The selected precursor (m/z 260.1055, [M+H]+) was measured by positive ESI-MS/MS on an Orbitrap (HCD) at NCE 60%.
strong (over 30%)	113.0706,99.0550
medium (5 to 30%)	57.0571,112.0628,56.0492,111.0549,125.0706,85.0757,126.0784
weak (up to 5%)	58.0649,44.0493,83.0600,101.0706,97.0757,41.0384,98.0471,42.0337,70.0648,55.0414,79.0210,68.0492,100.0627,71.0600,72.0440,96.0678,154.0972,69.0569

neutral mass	259.0991
candidate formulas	C8H19FNO5P (-1.0 ppm), C9H19ClFNO4 (-1.7 ppm), C12H18ClNO3 (+2.7 ppm), C10H17N3O3S (-3.2 ppm); 11 CHNOPSFCl formulas within 5 ppm
formula	C10H17N3O3S
fragments	125.0706 C6H9N2O+, 113.0706 C5H9N2O+, 112.0628 C5H8N2O+, 111.0549 C5H7N2O+, 99.0550 C4H7N2O+, 85.0757 C4H9N2+, 57.0571 C3H7N+, 56.0492 C3H6N+
smiles	CN1CC2CN(S(=O)(=O)C3CC3)CCN2C1=O
